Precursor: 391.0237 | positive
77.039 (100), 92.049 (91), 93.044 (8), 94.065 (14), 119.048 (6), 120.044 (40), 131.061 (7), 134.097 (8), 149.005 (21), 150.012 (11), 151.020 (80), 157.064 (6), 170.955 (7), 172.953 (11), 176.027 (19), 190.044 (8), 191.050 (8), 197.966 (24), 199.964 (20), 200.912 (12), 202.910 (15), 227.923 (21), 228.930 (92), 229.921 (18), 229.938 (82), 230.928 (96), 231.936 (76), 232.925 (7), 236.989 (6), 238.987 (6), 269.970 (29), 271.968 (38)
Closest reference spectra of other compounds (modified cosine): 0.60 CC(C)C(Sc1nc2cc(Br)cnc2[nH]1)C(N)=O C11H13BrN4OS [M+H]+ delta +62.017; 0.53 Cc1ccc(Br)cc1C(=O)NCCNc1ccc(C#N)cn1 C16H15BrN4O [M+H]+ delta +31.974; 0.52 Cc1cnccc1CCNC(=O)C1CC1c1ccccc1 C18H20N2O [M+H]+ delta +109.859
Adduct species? [M+H]+
Which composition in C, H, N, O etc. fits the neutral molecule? C16H15BrN4OS
MS2 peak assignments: 229.938 C6H5BrN3S+; 151.020 C8H7OS+; 120.044 C7H6NO+; 92.049 C6H6N+; 77.039 C6H5+
Indicative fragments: 77.039 = phenyl
Unsaturation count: 11
Name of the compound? 2-({6-bromo-3H-imidazo[4,5-b]pyridin-2-yl}sulfanyl)-N-phenylbutanamide
Structure, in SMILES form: Brc1cnc2[nH]c(SC(CC)C(=O)Nc3ccccc3)nc2c1
Instrument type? Bruker timsTOF Pro 2
Collision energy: 60 eV
Collision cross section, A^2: 188.4
